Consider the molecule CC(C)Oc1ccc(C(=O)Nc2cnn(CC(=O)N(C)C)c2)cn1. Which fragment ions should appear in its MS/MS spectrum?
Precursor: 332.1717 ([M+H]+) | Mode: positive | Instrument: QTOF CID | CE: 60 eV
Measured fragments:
  Peak m/z     I(rel)
    94.029         24
    96.057          7
   106.053          3
   121.041          3
   122.025        100
   133.040          3
   133.064          9
   160.051          2
   161.059          9
   188.046          4
   189.054         11
